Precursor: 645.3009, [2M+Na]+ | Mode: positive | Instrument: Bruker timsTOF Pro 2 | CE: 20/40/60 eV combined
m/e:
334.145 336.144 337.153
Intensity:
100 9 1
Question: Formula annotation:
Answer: C16H25NO3S
